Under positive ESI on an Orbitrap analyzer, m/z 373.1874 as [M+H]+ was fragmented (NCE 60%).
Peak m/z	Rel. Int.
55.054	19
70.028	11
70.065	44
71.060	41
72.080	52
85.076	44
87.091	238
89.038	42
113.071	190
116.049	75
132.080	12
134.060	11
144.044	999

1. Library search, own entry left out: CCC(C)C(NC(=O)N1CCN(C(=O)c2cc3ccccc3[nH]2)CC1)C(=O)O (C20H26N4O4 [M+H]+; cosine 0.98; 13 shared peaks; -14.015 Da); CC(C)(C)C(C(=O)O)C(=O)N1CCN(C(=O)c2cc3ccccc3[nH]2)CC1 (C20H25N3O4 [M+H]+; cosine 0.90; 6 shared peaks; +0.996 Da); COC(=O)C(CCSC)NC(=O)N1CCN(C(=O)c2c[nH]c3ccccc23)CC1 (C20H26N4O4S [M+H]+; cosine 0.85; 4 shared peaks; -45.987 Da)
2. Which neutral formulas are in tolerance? C19H24N4O4 (+1.0 ppm), C12H30ClN6O3P (-1.2 ppm), C19H32O3S2 (+2.2 ppm), C22H23F3N2 (-3.3 ppm), C18H28O8 (+4.6 ppm); 34 CHNOPSFCl formulas within 5 ppm
3. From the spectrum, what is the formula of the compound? C19H24N4O4
4. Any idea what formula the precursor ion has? C19H25N4O4+
5. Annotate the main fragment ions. 144.044 C9H6NO+, 113.071 C5H9N2O+, 87.091 C4H11N2+
6. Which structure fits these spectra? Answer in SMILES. CC(C)C(NC(=O)N1CCN(C(=O)c2cc3ccccc3[nH]2)CC1)C(=O)O
